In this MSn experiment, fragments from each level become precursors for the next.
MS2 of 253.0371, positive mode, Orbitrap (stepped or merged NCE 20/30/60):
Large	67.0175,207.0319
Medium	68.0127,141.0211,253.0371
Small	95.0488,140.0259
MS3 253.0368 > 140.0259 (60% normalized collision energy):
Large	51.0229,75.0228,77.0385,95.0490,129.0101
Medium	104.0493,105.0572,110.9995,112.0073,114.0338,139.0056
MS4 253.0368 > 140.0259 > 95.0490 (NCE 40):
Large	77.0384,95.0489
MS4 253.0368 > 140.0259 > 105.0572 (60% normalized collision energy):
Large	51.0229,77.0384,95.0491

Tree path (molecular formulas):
C11H10ClN2O3+ -(C4H3NO3)-> C7H7ClN+ -(Cl)-> C7H7N+
Q: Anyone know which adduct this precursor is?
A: [M+H]+
Q: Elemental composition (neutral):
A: C11H9ClN2O3
Q: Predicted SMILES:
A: O=C(O)CC1=NN(c2cccc(Cl)c2)C(=O)C1
